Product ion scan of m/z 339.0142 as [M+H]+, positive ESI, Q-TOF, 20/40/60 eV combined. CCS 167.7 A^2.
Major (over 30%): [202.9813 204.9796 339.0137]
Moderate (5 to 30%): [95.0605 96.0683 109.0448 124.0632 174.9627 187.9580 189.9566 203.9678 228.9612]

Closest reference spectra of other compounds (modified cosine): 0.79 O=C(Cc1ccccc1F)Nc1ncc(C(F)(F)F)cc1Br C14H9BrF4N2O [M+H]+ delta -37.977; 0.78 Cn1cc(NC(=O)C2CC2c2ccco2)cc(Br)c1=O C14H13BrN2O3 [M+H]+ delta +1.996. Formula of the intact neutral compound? C14H12BrFN2O2. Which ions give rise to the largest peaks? 202.9813 C6H8BrN2O+; 187.9580 C5H5BrN2O+; 124.0632 C6H8N2O+; 109.0448 C7H6F+; 95.0605 C5H7N2+. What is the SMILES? Cn1cc(NC(=O)Cc2ccccc2F)cc(Br)c1=O. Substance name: N-(5-bromo-1-methyl-6-oxo-1,6-dihydropyridin-3-yl)-2-(2-fluorophenyl)acetamide.
